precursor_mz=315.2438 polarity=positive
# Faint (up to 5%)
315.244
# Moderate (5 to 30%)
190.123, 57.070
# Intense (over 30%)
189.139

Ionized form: [M+H]+
Possible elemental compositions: C17H31FN2O2 (-1.4 ppm), C20H30N2O (+2.3 ppm), C18H35O2P (-3.0 ppm), C10H28F2N8O (+3.5 ppm); 5 CHNOPSFCl formulas within 5 ppm
Elemental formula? C20H30N2O
Q: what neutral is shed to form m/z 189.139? C8H14O
Functional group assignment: amide; pyridine
Putative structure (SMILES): CCCC(CCC)C(=O)Nc1c2c(nc3c1CCC3)CCCC2
Give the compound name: N-{1H,2H,3H,5H,6H,7H,8H-CYCLOPENTA[B]QUINOLIN-9-YL}-2-PROPYLPENTANAMIDE
Instrument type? Orbitrap ID-X
Collision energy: NCE 45
